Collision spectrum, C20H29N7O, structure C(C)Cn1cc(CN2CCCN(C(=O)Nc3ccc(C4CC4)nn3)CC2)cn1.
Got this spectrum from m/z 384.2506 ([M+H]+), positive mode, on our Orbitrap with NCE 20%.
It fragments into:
223.192 (100) [C12H23N4+]; 123.092 (36) [C7H11N2+]; 162.066 (18) [C8H8N3O+]; 284.151 (5)
